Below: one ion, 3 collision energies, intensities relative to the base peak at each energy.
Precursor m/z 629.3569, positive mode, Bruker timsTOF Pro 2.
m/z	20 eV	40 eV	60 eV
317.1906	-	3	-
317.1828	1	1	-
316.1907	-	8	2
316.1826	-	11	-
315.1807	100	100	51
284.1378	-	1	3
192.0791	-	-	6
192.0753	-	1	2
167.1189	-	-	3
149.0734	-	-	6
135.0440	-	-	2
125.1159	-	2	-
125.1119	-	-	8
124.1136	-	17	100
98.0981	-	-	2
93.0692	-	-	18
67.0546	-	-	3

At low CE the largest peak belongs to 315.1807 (C17H23N4O2+); by high CE, 124.1136 (C8H14N+) is largest.
What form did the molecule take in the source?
[2M+H]+
What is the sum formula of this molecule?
C17H22N4O2
Report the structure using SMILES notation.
c1cc(-c2nnc(NC3CC4CCC(C3)N4C)o2)ccc1OC
